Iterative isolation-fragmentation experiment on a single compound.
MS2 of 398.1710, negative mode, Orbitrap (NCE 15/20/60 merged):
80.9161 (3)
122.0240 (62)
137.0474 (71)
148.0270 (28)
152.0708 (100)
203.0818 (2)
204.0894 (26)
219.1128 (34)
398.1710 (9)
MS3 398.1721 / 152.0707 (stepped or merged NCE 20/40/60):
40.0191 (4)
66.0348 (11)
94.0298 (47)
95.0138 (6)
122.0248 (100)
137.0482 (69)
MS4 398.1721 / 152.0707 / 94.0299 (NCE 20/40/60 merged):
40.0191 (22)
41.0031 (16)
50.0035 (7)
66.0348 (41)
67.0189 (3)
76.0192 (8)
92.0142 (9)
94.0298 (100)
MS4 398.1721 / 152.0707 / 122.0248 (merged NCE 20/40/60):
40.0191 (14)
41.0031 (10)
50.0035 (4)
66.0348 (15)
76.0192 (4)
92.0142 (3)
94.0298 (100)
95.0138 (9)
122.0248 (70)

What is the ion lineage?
C21H24N3O5-, minus C13H14N2O3 gives C8H10NO2-, minus C3H6O gives C5H4NO-
C21H24N3O5-, minus C13H14N2O3 gives C8H10NO2-, minus C2H6 gives C6H4NO2-
1. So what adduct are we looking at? [M-H]-
2. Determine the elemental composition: C21H25N3O5
3. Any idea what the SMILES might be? N(C(=O)Nc1ccc2c(c1)N(C)C(=O)C(C)(C)CO2)c1cccc(OC)c1OC
